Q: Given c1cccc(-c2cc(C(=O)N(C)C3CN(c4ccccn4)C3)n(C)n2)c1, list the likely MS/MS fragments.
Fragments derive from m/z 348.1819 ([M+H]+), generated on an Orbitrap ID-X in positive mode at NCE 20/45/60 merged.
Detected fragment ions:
Dominant [above 30% of base peak]: 133.0758 [C8H9N2+] / 348.1815 [C20H22N5O+] | Intermediate [5-30%]: 96.0442 [C5H6NO+] / 107.0602 [C6H7N2+] / 116.0493 [C8H6N+] / 185.0710 [C11H9N2O+] / 198.1028 [C12H12N3+] | Minor [below 5%]: 78.0337 [C5H4N+] / 106.0650 [C7H8N+] / 132.0680 [C8H8N2+] / 134.0599 / 151.0865 / 176.0819 [C9H10N3O+] / 183.0791 [C11H9N3+] / 254.1290 [C15H16N3O+]
